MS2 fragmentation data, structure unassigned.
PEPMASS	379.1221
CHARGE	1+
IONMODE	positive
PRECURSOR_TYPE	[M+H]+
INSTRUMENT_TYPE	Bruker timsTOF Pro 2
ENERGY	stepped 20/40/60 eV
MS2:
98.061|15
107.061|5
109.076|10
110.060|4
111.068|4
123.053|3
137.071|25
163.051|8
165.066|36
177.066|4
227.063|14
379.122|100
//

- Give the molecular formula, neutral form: C17H16F2N4O4
- SMILES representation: COc1cc(-c2noc(Cn3cnc(C)c(C)c3=O)n2)ccc1OC(F)F
